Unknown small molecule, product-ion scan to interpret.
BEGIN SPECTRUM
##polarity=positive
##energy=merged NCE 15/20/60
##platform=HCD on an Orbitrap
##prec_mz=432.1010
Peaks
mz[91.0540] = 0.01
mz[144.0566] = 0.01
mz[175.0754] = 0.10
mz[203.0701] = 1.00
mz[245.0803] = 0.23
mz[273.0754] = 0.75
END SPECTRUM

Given [M+H]+, one obtains M = 432.1010 - 1.0073 = 431.0937 Da.
Of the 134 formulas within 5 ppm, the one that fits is C22H19ClFNO5 (+0.3 ppm, RDBE 13).
Given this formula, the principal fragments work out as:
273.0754 C15H13O5+, loss of C7H7ClFN
245.0803 C14H13O4+, loss of C8H7ClFNO
203.0701 C12H11O3+, loss of C10H9ClFNO2
175.0754 C11H11O2+, loss of C11H9ClFNO3
Structural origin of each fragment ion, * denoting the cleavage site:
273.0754 *C(=O)Cc1c(C)c2c(OC(C)=O)cc(C)cc2oc1=O
245.0803 *Cc1c(C)c2c(OC(C)=O)cc(C)cc2oc1=O
203.0701 *Cc1c(C)c2c(O*)cc(C)cc2oc1=O
175.0754 *c1c(C)c2c(*)cc(C)cc2oc1=O
Record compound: 3-{2-[(2-chloro-6-fluorobenzyl)amino]-2-oxoethyl}-4,7-dimethyl-2-oxo-2H-chromen-5-yl acetate [C22H19ClFNO5] c1c(C)cc(OC(C)=O)c2c(C)c(CC(=O)NCc3c(F)cccc3Cl)c(=O)oc12
